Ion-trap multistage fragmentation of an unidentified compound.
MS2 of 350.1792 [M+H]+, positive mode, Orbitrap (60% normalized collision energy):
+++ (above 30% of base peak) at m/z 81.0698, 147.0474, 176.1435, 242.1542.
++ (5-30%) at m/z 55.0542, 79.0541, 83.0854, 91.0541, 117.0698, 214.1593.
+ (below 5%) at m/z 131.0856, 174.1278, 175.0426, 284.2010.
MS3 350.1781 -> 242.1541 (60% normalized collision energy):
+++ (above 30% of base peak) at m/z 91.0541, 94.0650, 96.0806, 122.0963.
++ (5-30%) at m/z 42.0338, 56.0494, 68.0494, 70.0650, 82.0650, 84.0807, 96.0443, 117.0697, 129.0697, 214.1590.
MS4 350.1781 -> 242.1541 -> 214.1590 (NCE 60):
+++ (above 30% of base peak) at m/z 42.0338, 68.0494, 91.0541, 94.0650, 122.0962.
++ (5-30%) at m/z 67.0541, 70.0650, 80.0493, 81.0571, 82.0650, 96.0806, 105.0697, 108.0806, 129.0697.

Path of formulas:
C19H28NO3S+ -(C3H8O2S)-> C16H20NO+ -(CO)-> C15H20N+
Molecular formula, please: C19H27NO3S. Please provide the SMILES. O=C(CC1CCCS(=O)(=O)C1)N1CCC(Cc2ccccc2)CC1.
